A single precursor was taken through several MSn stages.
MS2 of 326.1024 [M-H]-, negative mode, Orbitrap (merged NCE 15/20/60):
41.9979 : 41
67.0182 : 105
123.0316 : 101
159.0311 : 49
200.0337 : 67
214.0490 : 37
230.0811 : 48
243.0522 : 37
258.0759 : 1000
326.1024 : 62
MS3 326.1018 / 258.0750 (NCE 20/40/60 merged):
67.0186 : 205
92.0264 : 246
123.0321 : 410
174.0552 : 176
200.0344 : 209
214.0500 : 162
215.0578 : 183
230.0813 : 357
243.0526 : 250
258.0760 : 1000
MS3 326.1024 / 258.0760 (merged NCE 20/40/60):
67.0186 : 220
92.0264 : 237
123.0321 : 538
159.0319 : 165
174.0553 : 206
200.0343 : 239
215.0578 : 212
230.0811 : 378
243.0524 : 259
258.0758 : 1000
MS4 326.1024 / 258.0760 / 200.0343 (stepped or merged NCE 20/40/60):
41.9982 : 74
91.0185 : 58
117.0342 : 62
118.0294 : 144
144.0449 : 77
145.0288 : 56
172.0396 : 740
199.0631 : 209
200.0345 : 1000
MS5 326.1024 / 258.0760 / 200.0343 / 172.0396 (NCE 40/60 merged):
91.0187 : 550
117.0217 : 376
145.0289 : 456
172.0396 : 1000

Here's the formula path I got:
C18H16NO5-, minus C4H4O gives C14H12NO4-, minus C3H6O gives C11H6NO3-, minus CO gives C10H6NO2-
Which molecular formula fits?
C18H17NO5
Suggested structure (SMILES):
COc1ccc(C(=O)NCC(O)(c2ccoc2)c2ccco2)cc1
